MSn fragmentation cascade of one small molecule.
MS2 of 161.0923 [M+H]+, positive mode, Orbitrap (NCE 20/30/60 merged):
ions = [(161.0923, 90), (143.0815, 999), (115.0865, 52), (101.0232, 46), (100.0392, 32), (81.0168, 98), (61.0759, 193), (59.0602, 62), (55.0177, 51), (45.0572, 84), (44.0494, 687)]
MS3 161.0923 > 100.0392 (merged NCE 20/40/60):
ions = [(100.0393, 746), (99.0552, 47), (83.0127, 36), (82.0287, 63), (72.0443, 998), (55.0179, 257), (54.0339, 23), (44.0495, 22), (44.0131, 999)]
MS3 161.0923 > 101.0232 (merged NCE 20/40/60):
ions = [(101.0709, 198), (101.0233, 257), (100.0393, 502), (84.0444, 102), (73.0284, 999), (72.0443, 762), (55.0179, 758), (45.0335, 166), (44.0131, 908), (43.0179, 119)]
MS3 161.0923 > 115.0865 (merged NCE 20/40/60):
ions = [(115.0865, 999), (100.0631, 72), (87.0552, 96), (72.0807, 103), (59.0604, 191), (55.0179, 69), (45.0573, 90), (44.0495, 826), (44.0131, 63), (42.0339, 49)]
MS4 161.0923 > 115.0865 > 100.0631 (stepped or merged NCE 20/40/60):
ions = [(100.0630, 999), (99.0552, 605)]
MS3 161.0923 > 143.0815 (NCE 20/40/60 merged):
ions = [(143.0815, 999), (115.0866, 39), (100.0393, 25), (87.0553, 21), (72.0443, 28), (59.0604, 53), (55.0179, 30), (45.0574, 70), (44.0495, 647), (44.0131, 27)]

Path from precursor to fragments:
C6H13N2O3+ -(C2H7NO)-> C4H6NO2+
C6H13N2O3+ -(C2H8N2)-> C4H5O3+
C6H13N2O3+ -(CH2O2)-> C5H11N2O+ -(CH3)-> C4H8N2O+
C6H13N2O3+ -(H2O)-> C6H11N2O2+
{"formula": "C6H12N2O3", "class": "Fatty acids and conjugates", "smiles": "C(=O)(CCC(=O)O)NN(C)C", "name": "Daminozide"}
